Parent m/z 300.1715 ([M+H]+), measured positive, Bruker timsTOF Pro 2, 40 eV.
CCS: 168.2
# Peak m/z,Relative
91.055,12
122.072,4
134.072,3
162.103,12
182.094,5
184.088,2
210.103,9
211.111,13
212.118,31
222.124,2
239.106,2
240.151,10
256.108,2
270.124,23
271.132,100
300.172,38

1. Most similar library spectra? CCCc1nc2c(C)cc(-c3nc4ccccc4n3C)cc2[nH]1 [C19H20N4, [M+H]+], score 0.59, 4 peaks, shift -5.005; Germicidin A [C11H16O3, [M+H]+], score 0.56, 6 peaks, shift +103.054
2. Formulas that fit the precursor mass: C8H23FN7O2P (+2.5 ppm), C17H21N3O2 (+2.8 ppm), C12H27FNO4P (-6.5 ppm), C12H19F2N7 (-9.3 ppm); 21 CHNOPSFCl formulas within 10 ppm
3. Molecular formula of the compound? C17H21N3O2
4. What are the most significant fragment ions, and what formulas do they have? 271.132 C15H17N3O2+; 270.124 C15H16N3O2+; 240.151 C15H18N3+; 212.118 C13H14N3+; 210.103 C13H12N3+; 182.094 C8H12N3O2+; 162.103 C9H12N3+; 91.055 C7H7+
5. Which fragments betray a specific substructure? 91.055 = benzyl/tropylium
6. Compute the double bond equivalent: 9
7. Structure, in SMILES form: CCC(c1ccccc1)c1nnc2n1CCC(C(=O)OC)C2
